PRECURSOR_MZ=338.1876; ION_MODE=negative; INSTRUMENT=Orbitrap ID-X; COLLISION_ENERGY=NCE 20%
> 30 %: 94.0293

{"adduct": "[M-H]-", "candidate_formulas": "C11H27FN7O2P (+0.3 ppm), C20H25N3O2 (+0.6 ppm), C13H25N9S (-1.4 ppm), C15H26ClN7 (+3.1 ppm); 15 CHNOPSFCl formulas within 5 ppm", "formula": "C20H25N3O2", "fragments": "94.0293 C5H4NO-", "groups": "urea; benzene ring; pyridine; piperidine", "smiles": "Cc1cc(C)cc(NC(=O)N2CCCC(COc3ccncc3)C2)c1"}
